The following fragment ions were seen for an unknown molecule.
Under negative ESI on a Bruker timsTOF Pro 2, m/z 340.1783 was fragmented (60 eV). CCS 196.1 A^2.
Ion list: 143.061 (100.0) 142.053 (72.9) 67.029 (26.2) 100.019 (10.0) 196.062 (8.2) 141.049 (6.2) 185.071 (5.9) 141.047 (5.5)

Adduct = [M-H]-
Neutral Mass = 341.1852
Precursor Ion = C18H22N5O2-
Fragments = 185.071 C11H9N2O-, 143.061 C9H7N2-, 142.053 C9H6N2-, 100.019 C7H2N-, 67.029 C3H3N2-
Formula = C18H23N5O2
Rdbe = 10
Groups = amide; tertiary amine; benzene ring; piperidine; pyrazole
Smiles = CNC(=O)CN1CCC(NC(=O)c2ccc(-n3cccn3)cc2)CC1
Name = N-{1-[(methylcarbamoyl)methyl]piperidin-4-yl}-4-(1H-pyrazol-1-yl)benzamide
